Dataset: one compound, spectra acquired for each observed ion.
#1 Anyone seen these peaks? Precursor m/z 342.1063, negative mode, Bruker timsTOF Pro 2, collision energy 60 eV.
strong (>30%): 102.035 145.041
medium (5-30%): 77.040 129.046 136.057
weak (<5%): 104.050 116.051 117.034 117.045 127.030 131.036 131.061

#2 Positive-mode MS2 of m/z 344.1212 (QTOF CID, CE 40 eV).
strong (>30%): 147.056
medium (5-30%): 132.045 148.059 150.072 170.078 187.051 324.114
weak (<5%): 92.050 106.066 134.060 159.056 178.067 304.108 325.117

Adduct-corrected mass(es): 343.1136 from 342.1063 as [M-H]-; 343.1139 from 344.1212 as [M+H]+.
formula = C18H15F2N3O2
fragments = from the [M+H]+ precursor, 324.114 C18H15FN3O2+, 187.051 C10H7N2O2+, 170.078 C9H10F2N+, 150.072 C9H9FN+, 132.045 C8H6NO+
smiles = CC(F)(F)c1cccc(NC(=O)Cn2ncc(=O)c3ccccc32)c1
